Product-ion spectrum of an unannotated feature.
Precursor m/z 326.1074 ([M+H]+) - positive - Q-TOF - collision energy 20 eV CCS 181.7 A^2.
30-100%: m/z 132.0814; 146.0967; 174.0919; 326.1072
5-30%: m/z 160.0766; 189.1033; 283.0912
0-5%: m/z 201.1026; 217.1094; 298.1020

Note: [M+H]+ assumed; M = 326.1074 - 1.0073 = 325.1001 Da.
Elemental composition C16H15N5OS (+1.2 ppm, RDBE 12), picked from 58 formulas within 10 ppm.
Going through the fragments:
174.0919 C11H12NO+, loss of C5H4N4S
160.0766 C10H10NO+, loss of C6H6N4S
146.0967 C10H12N+, loss of C6H4N4OS
132.0814 C9H10N+, loss of C7H6N4OS
What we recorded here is 1-(1,2,3,4-tetrahydroisoquinolin-2-yl)-2-[5-(thiophen-2-yl)-2H-1,2,3,4-tetrazol-2-yl]ethan-1-one, with formula C16H15N5OS and SMILES O=C(Cn1nnc(-c2cccs2)n1)N1CCc2ccccc2C1.
